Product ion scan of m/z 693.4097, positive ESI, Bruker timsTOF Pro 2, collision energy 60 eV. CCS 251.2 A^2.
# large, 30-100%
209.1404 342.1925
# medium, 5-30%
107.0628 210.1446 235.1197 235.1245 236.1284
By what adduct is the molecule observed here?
[2M+H]+
Empirical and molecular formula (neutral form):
C18H26N4O3
In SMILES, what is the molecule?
O=C(Nc1cnccc1CO)C1CCCN(C(=O)NC2CCCC2)C1
